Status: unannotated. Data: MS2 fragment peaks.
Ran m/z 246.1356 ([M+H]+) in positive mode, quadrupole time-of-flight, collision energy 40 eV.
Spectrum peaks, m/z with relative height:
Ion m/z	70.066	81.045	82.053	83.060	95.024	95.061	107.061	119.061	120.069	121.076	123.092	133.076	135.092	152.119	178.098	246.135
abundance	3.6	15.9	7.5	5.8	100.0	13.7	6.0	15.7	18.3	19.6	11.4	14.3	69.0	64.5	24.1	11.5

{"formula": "C12H15N5O", "smiles": "O=C(NCC1CCc2nccn2C1)c1cc[nH]n1"}
